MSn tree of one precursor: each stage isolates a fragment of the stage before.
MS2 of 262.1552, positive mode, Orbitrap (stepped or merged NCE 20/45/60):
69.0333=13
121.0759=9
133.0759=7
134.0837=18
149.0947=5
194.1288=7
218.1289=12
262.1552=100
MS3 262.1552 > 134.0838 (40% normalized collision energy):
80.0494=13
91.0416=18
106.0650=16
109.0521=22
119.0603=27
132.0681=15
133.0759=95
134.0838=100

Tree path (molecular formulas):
C14H20N3O2+ -(C6H10NO2)-> C8H10N2+
Anyone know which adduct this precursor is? [M+H]+. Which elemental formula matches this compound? C14H19N3O2. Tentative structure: O=C(NCc1ccnc(N2CCOCC2)c1)C1CC1.
